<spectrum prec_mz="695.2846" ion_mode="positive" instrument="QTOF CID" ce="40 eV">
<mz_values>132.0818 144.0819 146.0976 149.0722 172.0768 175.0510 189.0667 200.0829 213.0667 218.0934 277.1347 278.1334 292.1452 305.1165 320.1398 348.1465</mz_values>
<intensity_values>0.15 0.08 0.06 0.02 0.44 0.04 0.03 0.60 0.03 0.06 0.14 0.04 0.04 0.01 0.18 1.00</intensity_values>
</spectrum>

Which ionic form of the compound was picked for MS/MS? [2M+H]+
Top-ranked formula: C19H17N5O2
What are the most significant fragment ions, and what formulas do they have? 348.1465 C19H18N5O2+, 200.0829 C11H10N3O+, 175.0510 C9H7N2O2+
What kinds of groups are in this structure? amide; lactam; benzene ring
Which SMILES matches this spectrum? Cc1ccc(-n2nnc(C(=O)Nc3ccc4c(c3)C(=O)NC4)c2C)cc1
